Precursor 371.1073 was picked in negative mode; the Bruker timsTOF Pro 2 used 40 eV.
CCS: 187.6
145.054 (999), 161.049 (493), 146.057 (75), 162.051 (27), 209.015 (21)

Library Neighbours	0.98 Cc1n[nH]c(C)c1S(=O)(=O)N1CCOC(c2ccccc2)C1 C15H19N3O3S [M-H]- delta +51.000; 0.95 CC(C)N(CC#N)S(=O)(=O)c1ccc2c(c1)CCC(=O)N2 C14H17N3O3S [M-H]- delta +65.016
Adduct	[M-H]-
Candidate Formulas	C19H20N2O4S (+0.5 ppm), C11H24N4O6S2 (+2.3 ppm), C15H27F2O2PS2 (-3.3 ppm), C14H20F4N2O3S (+4.0 ppm); 125 CHNOPSFCl formulas within 10 ppm
Formula	C19H20N2O4S
Fragments	145.054 C9H7NO-
Smiles	COc1ccc2c(c1)CCCN2S(=O)(=O)c1ccc2c(c1)CCC(=O)N2
